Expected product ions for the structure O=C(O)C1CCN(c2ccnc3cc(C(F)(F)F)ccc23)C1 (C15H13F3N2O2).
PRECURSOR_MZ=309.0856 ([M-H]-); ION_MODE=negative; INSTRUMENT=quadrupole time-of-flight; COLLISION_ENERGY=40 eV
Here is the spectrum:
FAINT [0-5%]	236.069
MODERATE [5-30%]	224.056, 265.096
INTENSE [30-100%]	211.049
Ion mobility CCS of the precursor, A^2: 172.0
